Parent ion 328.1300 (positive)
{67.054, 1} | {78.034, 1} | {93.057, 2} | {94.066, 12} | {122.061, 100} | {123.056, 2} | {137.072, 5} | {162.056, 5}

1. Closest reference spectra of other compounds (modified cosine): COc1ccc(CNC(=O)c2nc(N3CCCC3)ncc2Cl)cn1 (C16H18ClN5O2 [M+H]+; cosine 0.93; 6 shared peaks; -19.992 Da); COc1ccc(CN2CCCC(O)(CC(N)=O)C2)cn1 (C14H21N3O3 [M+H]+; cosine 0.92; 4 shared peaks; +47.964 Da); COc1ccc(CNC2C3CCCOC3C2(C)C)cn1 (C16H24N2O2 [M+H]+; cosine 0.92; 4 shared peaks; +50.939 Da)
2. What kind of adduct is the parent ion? [M+H]+
3. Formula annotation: C17H17N3O4
4. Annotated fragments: 162.056 C9H8NO2+, 137.072 C7H9N2O+, 122.061 C7H8NO+, 94.066 C6H8N+
5. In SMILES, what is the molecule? COc1ccc(CNC(=O)C(C)n2c(=O)oc3ccccc32)cn1
6. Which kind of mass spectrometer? Bruker timsTOF Pro 2
7. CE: 40 eV
8. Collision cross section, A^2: 175.9
